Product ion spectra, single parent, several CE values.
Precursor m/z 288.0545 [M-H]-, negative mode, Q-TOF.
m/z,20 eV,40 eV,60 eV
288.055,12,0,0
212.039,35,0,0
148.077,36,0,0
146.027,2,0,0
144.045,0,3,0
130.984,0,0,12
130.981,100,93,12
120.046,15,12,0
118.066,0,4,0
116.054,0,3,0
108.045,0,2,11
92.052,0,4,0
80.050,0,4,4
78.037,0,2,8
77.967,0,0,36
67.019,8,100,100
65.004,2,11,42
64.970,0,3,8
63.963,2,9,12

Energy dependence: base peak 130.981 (C4H3O3S-) at low CE -> 67.019 (C4H3O-) at high CE.
FORMULA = C11H15NO6S
SMILES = COCC1(C(=O)O)CCCN1S(=O)(=O)c1ccco1
